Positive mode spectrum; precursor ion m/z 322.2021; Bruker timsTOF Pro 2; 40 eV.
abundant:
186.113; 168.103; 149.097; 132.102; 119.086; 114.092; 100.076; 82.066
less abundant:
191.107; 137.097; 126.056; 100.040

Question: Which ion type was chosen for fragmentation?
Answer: [M+H]+
Question: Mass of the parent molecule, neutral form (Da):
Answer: 321.1940
Question: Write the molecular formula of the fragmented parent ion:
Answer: C18H28NO4+
Question: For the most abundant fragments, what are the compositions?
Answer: 186.113 C9H16NO3+; 149.097 C10H13O+; 119.086 C9H11+
Question: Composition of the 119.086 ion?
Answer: C9H11+
Question: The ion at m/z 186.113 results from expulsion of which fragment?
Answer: C9H12O
Question: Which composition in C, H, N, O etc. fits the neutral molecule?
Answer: C18H27NO4
Question: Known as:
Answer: 1-[(2S,4S)-2-(hydroxymethyl)-4-methoxypyrrolidin-1-yl]-3-(2,3,5-trimethylphenoxy)propan-1-one
Question: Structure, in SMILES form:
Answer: COC1CC(CO)N(C(=O)CCOc2cc(C)cc(C)c2C)C1
